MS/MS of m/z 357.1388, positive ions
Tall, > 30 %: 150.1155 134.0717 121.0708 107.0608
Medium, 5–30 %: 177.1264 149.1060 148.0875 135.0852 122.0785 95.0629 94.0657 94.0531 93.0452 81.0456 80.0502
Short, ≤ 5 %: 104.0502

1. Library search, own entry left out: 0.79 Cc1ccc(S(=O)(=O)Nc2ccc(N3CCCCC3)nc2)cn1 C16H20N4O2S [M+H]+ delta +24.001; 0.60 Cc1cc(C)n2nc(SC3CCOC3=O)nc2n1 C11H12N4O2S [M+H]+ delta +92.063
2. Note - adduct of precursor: [M+H]+
3. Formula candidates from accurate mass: C18H20N4O2S (+2.3 ppm), C25H21Cl (-4.6 ppm), C13H26FN2O4PS (-5.5 ppm); 85 CHNOPSFCl formulas within 10 ppm
4. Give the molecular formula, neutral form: C18H20N4O2S
5. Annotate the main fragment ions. 150.1155 C9H14N2+; 134.0717 C7H8N3+; 107.0608 C6H7N2+
6. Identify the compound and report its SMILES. Cc1cc(C#N)ccc1S(=O)(=O)Nc1ccc(N2CCCCC2)nc1
7. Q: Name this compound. 4-cyano-2-methyl-N-[6-(piperidin-1-yl)pyridin-3-yl]benzene-1-sulfonamide
8. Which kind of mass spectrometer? Bruker timsTOF Pro 2
9. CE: 60 eV
10. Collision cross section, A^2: 193.0
